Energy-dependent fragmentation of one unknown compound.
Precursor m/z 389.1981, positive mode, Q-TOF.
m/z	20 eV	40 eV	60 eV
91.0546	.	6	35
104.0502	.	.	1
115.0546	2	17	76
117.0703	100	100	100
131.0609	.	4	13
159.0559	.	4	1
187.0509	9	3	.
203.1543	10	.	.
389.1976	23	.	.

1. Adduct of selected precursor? [M+H]+
2. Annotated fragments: 203.1543 C13H19N2+; 131.0609 C8H7N2+; 117.0703 C9H9+; 115.0546 C9H7+; 91.0546 C7H7+
3. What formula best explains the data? C23H24N4O2
4. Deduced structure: O=C(Cn1c(=O)cnc2ccccc21)N1CCN(CC=Cc2ccccc2)CC1
